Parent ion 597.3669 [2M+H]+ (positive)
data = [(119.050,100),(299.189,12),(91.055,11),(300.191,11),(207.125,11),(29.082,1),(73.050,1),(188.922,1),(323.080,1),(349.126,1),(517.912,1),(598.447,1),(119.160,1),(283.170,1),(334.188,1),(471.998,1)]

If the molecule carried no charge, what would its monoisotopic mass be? 298.1794
What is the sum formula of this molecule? C17H22N4O
Major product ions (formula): 299.189 C17H23N4O+, 119.050 C8H7O+, 91.055 C7H7+
How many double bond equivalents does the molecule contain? 9
Which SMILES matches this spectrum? CCn1cnnc1C1CCN(C(=O)c2ccccc2C)CC1
Which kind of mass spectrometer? Bruker timsTOF Pro 2
CE: 60 eV
Collision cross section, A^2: 244.7
